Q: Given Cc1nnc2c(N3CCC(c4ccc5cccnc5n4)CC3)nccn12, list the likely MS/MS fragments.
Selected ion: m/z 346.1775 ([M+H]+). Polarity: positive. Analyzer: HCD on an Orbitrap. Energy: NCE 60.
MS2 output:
m/z (Th) | height | label
94.0397 | 2.7 | 
109.0506 | 10.2 | 
121.0506 | 2.2 | C5H5N4+
131.0601 | 12.3 | C8H7N2+
132.0679 | 4.4 | 
135.0662 | 25.5 | C6H7N4+
162.0771 | 4.1 | C7H8N5+
168.0679 | 18.2 | C11H8N2+
169.0758 | 18.7 | C11H9N2+
171.0914 | 85.7 | C11H11N2+
173.0819 | 4.1 | C9H9N4+
181.0758 | 8.2 | C12H9N2+
182.0836 | 10.4 | C12H10N2+
183.0914 | 12.4 | C12H11N2+
195.0914 | 13.4 | C13H11N2+
197.1070 | 100.0 | C13H13N2+
212.1180 | 5.3 | C13H14N3+
303.1345 | 2.9 | C17H15N6+
